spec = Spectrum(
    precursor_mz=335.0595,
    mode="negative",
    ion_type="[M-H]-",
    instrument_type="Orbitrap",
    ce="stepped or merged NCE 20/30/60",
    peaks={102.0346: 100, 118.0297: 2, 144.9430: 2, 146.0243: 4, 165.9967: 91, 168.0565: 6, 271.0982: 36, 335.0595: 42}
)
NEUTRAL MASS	336.0681
PRECURSOR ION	C17H11N4O2S-
FRAGMENTS	168.0565 C10H6N3-; 165.9967 C7H4NO2S-; 102.0346 C7H4N-
FORMULA	C17H12N4O2S
RDBE	14
CLASS	Benzenoids > Benzene and substituted derivatives > Sulfanilides
GROUPS	aniline nitrogen, nitrile, sulfonamide, benzene ring, indole
SMILES	Cc1ccc(NS(=O)(=O)c2cccc(C#N)c2)c2[nH]cc(C#N)c12
